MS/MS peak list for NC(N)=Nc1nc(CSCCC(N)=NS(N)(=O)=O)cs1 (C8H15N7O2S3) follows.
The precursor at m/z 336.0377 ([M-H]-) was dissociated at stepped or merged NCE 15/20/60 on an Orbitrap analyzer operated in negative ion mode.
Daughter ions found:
Short [below 5%] | 58.996 [C2H3S-] 78.973 [HNO2S-] 83.036 257.064 [C8H13N6S2-] 336.037 [C8H14N7O2S3-]
Medium [5-30%] | 57.975 77.965 [NO2S-] 103.033 [C3H7N2S-] 111.002 [C4H3N2S-] 240.037 [C8H10N5S2-]
Tall [above 30% of base peak] | 94.992 148.018 [C3H6N3O2S-] 187.011 [C5H7N4S2-]
